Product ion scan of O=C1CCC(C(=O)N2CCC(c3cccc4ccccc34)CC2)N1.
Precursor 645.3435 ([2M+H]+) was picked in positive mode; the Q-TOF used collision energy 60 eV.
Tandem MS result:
idx | ProductMz | I
1 | 84.0451 | 29
2 | 84.0813 | 8
3 | 212.1444 | 100
4 | 323.1772 | 30
Ion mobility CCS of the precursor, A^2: 250.6
